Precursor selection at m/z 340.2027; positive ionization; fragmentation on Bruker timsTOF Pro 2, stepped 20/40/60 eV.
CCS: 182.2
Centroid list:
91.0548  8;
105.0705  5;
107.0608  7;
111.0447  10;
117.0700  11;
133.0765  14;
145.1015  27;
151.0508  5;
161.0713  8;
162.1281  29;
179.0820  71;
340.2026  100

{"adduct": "[M+H]+", "neutral_mass": "339.1947", "precursor_ion": "C20H26N3O2+", "fragments": "179.0820 C9H11N2O2+; 162.1281 C11H16N+; 161.0713 C9H9N2O+; 145.1015 C11H13+; 133.0765 C8H9N2+; 117.0700 C9H9+; 111.0447 C6H7O2+; 91.0548 C7H7+", "diagnostic_ions": "91.0548 = benzyl/tropylium", "formula": "C20H25N3O2", "rdbe": "10", "groups": "amide, benzene ring, imidazole", "smiles": "CC1(C)CN(C(=O)C2CCCOC2c2ncc[nH]2)Cc2ccccc21"}
